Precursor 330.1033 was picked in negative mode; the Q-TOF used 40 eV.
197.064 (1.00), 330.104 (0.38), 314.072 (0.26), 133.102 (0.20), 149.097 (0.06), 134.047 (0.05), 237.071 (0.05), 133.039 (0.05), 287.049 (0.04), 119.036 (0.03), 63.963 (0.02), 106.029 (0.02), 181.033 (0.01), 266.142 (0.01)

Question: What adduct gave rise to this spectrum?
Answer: [M-H]-
Question: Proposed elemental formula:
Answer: C15H17N5O2S
Question: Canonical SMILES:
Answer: CCc1ccc(S(=O)(=O)Nc2nc3cnccn3n2)cc1CC
